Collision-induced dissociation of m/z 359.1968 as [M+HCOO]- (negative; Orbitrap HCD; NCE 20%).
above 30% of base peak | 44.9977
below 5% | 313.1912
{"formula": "C19H26N2O2", "neutral_losses": "CH2O2 (formic acid from the adduct) to 313.1912", "smiles": "O=C(CC1CCCCC1)NCC1CC(=O)N(c2ccccc2)C1"}
